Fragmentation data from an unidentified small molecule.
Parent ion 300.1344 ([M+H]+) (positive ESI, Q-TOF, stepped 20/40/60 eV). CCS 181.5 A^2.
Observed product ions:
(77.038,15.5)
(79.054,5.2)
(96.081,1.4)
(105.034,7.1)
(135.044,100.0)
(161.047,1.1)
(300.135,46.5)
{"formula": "C16H17N3O3", "groups": "tertiary amine; benzene ring; piperidine; pyrrolidine", "smiles": "c1cc2c(cc1Cc1noc(C34CCN(CC3)C4)n1)OCO2"}
